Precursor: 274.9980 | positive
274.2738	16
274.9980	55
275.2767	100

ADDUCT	[M+Na]+
NEUTRAL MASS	252.0092
FORMULA	C11H8O5S
PRECURSOR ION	C11H8NaO5S+
INSTRUMENT	Orbitrap ID-X
COLLISION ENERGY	NCE 20
